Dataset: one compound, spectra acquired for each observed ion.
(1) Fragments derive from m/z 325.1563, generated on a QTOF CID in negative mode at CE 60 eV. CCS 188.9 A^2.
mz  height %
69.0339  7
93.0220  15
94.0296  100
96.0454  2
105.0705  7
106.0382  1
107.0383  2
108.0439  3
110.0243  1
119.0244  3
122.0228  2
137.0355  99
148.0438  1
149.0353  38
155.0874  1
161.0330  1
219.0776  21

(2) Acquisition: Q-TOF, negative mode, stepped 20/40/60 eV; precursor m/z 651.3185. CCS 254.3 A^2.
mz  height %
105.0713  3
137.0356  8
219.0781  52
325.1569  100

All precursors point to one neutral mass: 326.1636 from 325.1563 as [M-H]-, 326.1629 from 651.3185 as [2M-H]-.
formula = C19H22N2O3
fragments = from the [M-H]- precursor, 219.0776 C11H11N2O3-, 149.0353 C7H5N2O2-, 137.0355 C6H5N2O2-, 94.0296 C5H4NO-, 93.0220 C5H3NO-
smiles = c1c(C(=O)N2CCC(O)(Cc3cccc(C)c3)CC2)cc[nH]c1=O
